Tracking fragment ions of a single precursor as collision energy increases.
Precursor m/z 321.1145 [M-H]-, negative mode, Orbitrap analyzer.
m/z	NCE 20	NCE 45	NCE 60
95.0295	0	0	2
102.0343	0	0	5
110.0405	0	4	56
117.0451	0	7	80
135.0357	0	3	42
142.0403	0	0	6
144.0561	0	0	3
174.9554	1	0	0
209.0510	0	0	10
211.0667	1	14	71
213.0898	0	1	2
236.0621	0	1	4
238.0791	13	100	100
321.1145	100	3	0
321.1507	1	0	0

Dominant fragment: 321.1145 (C18H14FN4O-) at low energy, 238.0791 (C14H9FN3-) at high energy.
{"fragments": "238.0791 C14H9FN3-; 110.0405 C6H5FN-", "formula": "C18H15FN4O", "smiles": "O=C(NC1CC1)c1nc(Nc2ccc(F)cc2)c2ccccc2n1", "name": "N-cyclopropyl-4-[(4-fluorophenyl)amino]quinazoline-2-carboxamide"}
